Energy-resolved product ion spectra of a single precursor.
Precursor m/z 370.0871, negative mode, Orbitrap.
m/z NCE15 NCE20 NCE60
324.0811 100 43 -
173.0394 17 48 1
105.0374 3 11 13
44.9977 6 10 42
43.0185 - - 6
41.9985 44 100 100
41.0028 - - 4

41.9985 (CNO-) becomes the base peak at high energy, while 324.0811 (C14H15FN3O3S-) holds that role at low energy.
{"adduct": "[M+HCOO]-", "fragments": "324.0811 C14H15FN3O3S-; 105.0374 C4H9OS-; 41.9985 CNO-", "formula": "C14H16FN3O3S", "smiles": "c1(F)ccc(C(=O)NCc2nnc(SCCOCC)o2)cc1"}
